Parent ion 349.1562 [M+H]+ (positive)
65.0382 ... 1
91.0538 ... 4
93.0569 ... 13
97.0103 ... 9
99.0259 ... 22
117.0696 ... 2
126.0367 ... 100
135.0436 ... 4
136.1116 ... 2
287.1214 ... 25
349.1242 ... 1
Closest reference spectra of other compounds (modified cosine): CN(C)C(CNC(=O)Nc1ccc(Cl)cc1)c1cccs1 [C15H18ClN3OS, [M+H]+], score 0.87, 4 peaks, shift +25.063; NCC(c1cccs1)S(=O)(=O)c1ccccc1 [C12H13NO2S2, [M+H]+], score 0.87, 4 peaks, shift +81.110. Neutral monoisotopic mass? 348.1508. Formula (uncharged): C18H24N2O3S. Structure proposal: O=C(NCCCc1ccccc1)NCC(OCCO)c1cccs1. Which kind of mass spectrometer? Orbitrap ID-X. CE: merged NCE 20/30/60.
